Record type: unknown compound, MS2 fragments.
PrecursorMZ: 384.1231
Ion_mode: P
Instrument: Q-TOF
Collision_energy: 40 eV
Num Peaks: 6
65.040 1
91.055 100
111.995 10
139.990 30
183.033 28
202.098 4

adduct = [M+H]+
formula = C19H18ClN5O2
smiles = O=C(c1cncc(Cl)c1)N1CCOCC1c1ncn(Cc2ccccc2)n1
name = 3-(1-benzyl-1H-1,2,4-triazol-3-yl)-4-(5-chloropyridine-3-carbonyl)morpholine
